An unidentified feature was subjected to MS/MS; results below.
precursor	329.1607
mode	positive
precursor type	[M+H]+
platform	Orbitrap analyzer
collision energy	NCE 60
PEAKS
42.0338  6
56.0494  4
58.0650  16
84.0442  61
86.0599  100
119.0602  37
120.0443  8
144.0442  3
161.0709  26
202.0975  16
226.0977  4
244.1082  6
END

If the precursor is [M+H]+, then M = 329.1607 - 1.0073 = 328.1534 Da.
23 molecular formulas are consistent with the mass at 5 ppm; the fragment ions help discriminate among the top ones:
C17H20N4O3 -0.4 ppm, 100%
C12H21ClN8O +2.3 ppm, 93%
C11H21N8O2P +2.8 ppm, 100%
C10H17FN10O2 +4.3 ppm, 100%
Candidate C17H20N4O3 preferred (-0.4 ppm, RDBE 10); candidates such as C11H21N8O2P achieve the same coverage only with more heteroatom kinds.
Major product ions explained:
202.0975 C11H12N3O+, loss of C6H9NO2
161.0709 C9H9N2O+, loss of C8H12N2O2
120.0443 C7H6NO+, loss of C10H15N3O2
86.0599 C4H8NO+, loss of C13H13N3O2
84.0442 C4H6NO+, loss of C13H15N3O2
58.0650 C3H8N+, loss of C14H13N3O3
42.0338 C2H4N+, loss of C15H17N3O3
It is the C17H20N4O3 compound drawn as Cc1cc(=O)nc(-c2ccc(NC(=O)CC3COCCN3)cc2)[nH]1.
